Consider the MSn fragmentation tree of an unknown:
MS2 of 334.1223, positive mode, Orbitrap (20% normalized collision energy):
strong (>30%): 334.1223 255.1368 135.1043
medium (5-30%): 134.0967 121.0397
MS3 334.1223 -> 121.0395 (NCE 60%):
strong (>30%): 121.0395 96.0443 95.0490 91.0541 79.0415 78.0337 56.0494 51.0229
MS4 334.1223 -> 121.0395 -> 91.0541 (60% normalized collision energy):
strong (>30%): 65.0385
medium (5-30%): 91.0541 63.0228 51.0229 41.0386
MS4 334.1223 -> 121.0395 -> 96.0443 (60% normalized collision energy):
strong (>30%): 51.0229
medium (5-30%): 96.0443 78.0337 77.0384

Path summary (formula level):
C16H20N3O3S+ -(C10H15NO2S)-> C6H5N2O+
{"adduct": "[M+H]+", "formula": "C16H19N3O3S", "smiles": "C(=O)(CN(c1cc(C)ccc1C)S(C)(=O)=O)Nc1cccnc1", "name": "2-[2,5-dimethyl(methylsulfonyl)anilino]-N-(3-pyridinyl)acetamide"}
